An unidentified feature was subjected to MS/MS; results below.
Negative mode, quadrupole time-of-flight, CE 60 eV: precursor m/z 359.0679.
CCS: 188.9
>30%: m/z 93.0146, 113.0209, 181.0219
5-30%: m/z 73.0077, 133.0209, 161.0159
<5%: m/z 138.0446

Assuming [M-H]-, what neutral mass results? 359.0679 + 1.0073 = 360.0752 Da.
140 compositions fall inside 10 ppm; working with C18H14F2N2O2S (+2.1 ppm; RDBE 12).
Fragment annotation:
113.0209 C6H3F2-, loss of C12H10N2O2S
93.0146 C6H2F-, loss of C12H11FN2O2S
73.0077 C6H-, loss of C12H12F2N2O2S
Everything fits c1(OC)ccc(-c2nc(NC(=O)c3ccc(F)cc3F)sc2C)cc1, a C18H14F2N2O2S molecule.
